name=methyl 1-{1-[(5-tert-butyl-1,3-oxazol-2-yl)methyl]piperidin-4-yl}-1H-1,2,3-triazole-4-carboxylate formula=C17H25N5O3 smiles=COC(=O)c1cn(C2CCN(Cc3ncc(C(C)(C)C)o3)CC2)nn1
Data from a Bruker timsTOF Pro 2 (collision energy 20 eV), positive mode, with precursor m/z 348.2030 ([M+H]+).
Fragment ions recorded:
strong (>30%): 221.1657 [C13H21N2O+] 348.2034 [C17H26N5O3+] 138.0918 [C8H12NO+]
medium (5-30%): 96.0809 [C6H10N+] 265.1302
weak (<5%): 223.1195 [C10H15N4O2+]
Ion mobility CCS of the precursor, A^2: 190.7
